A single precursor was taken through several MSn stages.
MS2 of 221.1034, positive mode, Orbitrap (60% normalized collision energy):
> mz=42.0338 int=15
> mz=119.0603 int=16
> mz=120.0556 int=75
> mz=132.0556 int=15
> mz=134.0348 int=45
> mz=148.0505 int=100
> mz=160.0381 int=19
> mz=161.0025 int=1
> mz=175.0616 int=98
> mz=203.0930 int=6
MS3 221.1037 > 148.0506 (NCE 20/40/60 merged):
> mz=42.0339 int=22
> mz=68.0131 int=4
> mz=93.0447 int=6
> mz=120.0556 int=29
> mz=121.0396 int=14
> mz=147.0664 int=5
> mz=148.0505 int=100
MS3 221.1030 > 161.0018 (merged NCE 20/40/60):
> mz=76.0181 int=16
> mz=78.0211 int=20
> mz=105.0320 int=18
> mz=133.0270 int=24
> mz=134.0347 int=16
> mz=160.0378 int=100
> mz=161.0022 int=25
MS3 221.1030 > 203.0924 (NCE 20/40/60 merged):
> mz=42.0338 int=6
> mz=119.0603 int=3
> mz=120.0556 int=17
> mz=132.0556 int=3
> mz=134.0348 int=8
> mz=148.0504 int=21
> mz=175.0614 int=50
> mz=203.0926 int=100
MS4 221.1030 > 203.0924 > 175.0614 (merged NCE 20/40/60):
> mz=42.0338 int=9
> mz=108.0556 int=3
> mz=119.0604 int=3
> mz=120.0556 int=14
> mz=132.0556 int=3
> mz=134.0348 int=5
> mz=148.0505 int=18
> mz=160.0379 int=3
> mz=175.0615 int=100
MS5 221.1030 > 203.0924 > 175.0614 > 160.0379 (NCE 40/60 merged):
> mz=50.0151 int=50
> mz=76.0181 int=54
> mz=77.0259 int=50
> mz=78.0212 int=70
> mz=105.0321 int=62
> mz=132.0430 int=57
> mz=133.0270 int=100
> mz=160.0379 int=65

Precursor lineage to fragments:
C10H13N4O2+ -(H2O)-> C10H11N4O+ -(C2H4)-> C8H7N4O+ -(CH3)-> C7H4N4O+
{"adduct": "[M+H]+", "formula": "C10H12N4O2", "smiles": "CCn1cc(C(=O)O)c(-c2cnn(C)c2)n1", "name": "1-ethyl-3-(1-methyl-1H-pyrazol-4-yl)-1H-pyrazole-4-carboxylic acid"}
